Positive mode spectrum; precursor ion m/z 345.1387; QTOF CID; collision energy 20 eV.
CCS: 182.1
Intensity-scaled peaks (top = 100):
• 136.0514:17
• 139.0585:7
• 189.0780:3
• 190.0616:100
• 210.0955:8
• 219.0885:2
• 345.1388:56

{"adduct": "[M+H]+", "neutral_mass": "344.1307", "precursor_ion": "C17H21N4O2S+", "fragments": "210.0955 C11H16NOS+, 190.0616 C9H8N3O2+, 189.0780 C9H9N4O+, 139.0585 C8H11S+, 136.0514 C6H6N3O+", "formula": "C17H20N4O2S", "rdbe": "10", "groups": "amide; pyridine; thiophene", "smiles": "CC(C)(CNC(=O)CCn1nc2ccccn2c1=O)c1cccs1"}
